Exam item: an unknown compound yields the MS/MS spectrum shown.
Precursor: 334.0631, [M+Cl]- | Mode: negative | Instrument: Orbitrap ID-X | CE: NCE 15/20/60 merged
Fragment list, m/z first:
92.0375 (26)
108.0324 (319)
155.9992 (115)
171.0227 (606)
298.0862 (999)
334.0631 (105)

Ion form [M+Cl]-; neutral M computed as 334.0631 - 34.9694 = 299.0937.
My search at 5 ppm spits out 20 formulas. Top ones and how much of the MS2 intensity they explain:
C12H17N3O4S -0.9 ppm, 100%
C11H15FN5O2P -3.5 ppm, 100%
C12H15ClFN5O -4.1 ppm, 100%
Equal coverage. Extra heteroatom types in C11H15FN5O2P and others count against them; C12H17N3O4S stands (-0.9 ppm, RDBE 6).
Consistent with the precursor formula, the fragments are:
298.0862 C12H16N3O4S-, loss of hydrogen chloride (ClH)
171.0227 C6H7N2O2S-, loss of C6H10ClNO2
Proposed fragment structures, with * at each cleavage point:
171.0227 *Nc1ccc(S(C)(=O)=O)nc1
It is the C12H17N3O4S compound drawn as CS(=O)(=O)c1ccc(NC(=O)NC2CCOCC2)cn1.
